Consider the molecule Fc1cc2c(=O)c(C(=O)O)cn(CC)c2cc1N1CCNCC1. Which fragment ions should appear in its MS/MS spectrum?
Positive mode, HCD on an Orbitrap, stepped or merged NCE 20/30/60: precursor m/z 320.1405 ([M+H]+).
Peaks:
176.0741	12
185.0704	9
203.0611	26
204.0690	10
205.0768	41
219.0926	14
231.0559	11
233.1082	74
256.1441	24
276.1502	100
320.1400	86
